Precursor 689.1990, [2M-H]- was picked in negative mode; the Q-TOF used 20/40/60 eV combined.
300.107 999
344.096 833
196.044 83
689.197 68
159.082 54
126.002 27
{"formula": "C18H19NO4S", "fragments": "344.096 C18H18NO4S-, 300.107 C17H18NO2S-, 196.044 C9H10NO2S-, 159.082 C11H11O-", "groups": "carboxylic acid, amide, alcohol, benzene ring, thiophene", "smiles": "O=C(O)c1csc(C(=O)NCC2(CO)CCC2c2ccccc2)c1"}
